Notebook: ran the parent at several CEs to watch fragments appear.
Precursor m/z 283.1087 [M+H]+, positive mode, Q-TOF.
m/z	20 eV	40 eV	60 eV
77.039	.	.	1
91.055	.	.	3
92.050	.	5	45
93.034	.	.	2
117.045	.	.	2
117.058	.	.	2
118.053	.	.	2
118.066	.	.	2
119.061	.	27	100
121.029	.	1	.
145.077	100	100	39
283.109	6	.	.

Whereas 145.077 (C9H9N2+) is the most intense fragment under gentle conditions, 119.061 (C7H7N2+) prevails under harsh ones.
{"formula": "C16H14N2O3", "smiles": "Cc1cccn2cc(COC(=O)c3cccc(O)c3)nc12"}
